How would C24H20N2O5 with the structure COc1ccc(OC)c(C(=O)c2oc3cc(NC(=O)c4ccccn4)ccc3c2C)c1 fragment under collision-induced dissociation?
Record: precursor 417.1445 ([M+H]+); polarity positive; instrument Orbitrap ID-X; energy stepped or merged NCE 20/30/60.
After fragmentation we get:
95.0488 6 C6H7O+
109.0645 6 C7H9O+
122.0360 6 C7H6O2+
125.0594 6 C7H9O2+
135.0551 5
165.0546 100 C9H9O3+
168.0417 6
417.1449 15 C24H21N2O5+
